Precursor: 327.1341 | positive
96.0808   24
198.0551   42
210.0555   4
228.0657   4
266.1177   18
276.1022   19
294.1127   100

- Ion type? [M+H]+
- So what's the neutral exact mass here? 326.1267
- Possible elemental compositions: C18H18N2O4 (+0.5 ppm), C15H22ClF3O2 (+2.4 ppm), C15H19FN2O5 (-3.0 ppm); 25 CHNOPSFCl formulas within 5 ppm
- Give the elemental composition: C18H18N2O4
- Main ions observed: 294.1127 C18H16NO3+; 276.1022 C18H14NO2+; 266.1177 C17H16NO2+; 210.0555 C13H8NO2+; 198.0551 C12H8NO2+; 96.0808 C6H10N+
- Determine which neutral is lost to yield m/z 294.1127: H3NO
- What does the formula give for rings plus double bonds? 11
- What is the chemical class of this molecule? Isoquinolines and derivatives / Isoquinolones and derivatives
- SMILES: O=C(CCCCCN1C(=O)c2cccc3cccc(c23)C1=O)NO
- What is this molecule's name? scriptaid
- Which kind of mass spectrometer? Orbitrap ID-X
- CE: NCE 20
